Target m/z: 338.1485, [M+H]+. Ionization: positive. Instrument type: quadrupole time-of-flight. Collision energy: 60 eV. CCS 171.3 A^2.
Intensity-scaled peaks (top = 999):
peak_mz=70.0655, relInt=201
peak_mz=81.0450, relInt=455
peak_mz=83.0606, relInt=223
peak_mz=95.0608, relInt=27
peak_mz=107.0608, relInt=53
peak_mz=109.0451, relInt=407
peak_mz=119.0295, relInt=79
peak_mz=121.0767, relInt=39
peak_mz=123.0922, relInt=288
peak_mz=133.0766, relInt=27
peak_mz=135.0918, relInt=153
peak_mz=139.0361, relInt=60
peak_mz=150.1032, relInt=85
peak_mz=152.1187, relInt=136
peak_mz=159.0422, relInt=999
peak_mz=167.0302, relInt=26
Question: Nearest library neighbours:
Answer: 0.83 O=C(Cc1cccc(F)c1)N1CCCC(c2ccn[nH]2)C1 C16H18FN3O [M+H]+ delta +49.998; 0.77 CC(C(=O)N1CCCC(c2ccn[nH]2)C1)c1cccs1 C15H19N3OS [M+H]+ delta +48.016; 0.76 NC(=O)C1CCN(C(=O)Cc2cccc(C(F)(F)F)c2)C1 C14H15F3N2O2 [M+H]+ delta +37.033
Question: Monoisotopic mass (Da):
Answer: 337.1402
Question: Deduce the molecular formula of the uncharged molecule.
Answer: C17H18F3N3O
Question: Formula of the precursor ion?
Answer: C17H19F3N3O+
Question: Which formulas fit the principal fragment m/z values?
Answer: 159.0422 C8H6F3+; 152.1187 C8H14N3+; 135.0918 C8H11N2+; 123.0922 C7H11N2+; 109.0451 C7H6F+; 83.0606 C4H7N2+; 81.0450 C4H5N2+; 70.0655 C4H8N+
Question: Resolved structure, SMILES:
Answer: O=C(Cc1ccc(C(F)(F)F)cc1)N1CCCC(c2ccn[nH]2)C1
